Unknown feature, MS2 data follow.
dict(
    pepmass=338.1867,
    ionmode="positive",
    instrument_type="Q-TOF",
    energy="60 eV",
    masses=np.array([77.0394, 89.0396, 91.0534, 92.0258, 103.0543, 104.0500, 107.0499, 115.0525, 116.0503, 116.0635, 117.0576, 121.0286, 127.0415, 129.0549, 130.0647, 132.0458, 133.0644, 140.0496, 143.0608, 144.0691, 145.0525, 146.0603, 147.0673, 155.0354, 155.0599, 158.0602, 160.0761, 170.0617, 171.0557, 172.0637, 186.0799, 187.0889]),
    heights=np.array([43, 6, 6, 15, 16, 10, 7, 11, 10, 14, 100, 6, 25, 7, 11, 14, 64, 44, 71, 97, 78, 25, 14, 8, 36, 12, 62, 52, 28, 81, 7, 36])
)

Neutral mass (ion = [M+H]+): 338.1867 - 1.0073 = 337.1794 Da.
Accurate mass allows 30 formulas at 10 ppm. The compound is C20H23N3O2 (+1.2 ppm, 11 rings plus double bonds).
Fragment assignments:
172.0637 C10H8N2O+, loss of C10H16NO
170.0617 C11H8NO+, loss of C9H16N2O
155.0599 C10H7N2+, loss of C10H17NO2
144.0691 C9H8N2+, loss of C11H16NO2
143.0608 C9H7N2+, loss of C11H17NO2
140.0496 C10H6N+, loss of C10H18N2O2
133.0644 C9H9O+, loss of C11H15N3O
117.0576 C8H7N+, loss of C12H17N2O2
77.0394 C6H5+, loss of C14H19N3O2; phenyl
We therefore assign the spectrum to COc1ccc(CCNCc2c[nH]nc2-c2ccc(OC)cc2)cc1, a compound of formula C20H23N3O2.
